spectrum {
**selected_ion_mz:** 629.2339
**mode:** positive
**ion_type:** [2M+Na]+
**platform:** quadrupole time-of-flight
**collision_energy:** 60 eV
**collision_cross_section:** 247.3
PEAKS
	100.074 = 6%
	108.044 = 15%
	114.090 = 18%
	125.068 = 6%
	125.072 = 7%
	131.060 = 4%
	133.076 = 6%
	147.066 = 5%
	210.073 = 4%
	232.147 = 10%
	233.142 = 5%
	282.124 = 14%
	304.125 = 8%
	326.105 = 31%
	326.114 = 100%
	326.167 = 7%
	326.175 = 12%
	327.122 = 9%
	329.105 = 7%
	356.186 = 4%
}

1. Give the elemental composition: C15H17N3O4
2. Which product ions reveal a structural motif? 100.074 = methylene-morpholinium
3. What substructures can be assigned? amide; benzene ring; morpholine
4. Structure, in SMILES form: c1ccccc1-c1noc(=O)n1CC(=O)N1CCOC(C)C1
